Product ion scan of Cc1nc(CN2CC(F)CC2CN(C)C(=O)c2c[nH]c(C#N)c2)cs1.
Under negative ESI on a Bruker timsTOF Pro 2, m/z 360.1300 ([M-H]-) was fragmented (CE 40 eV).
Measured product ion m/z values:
90.0227(35),104.0374(8),118.0177(83),146.0369(12) (C7H4N3O-),148.0520(20) (C7H6N3O-),160.0518(100) (C8H6N3O-),162.0673(2) (C8H8N3O-),247.1001(14) (C12H12FN4O-),249.1159(5) (C12H14FN4O-),338.1068(3),340.1255(11) (C17H18N5OS-),360.1320(64) (C17H19FN5OS-)
Collision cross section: 185.2
